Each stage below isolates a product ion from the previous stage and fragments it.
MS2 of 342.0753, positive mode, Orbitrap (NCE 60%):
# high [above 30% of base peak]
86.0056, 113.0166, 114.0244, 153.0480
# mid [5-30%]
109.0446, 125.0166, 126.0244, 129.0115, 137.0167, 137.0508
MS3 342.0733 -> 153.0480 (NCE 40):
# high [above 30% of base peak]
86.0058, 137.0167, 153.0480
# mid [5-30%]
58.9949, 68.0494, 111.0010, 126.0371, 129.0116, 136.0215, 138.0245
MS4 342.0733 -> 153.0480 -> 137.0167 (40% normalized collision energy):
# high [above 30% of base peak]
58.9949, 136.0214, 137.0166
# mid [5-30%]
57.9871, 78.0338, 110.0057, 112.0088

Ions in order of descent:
C14H17FN3O2S2+ -(C7H8FNO2S)-> C7H9N2S+ -(CH4)-> C6H5N2S+
1. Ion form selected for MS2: [M+H]+
2. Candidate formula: C14H16FN3O2S2
3. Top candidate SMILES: C1CN(c2nccs2)CC1NS(=O)(=O)c1ccc(F)c(C)c1
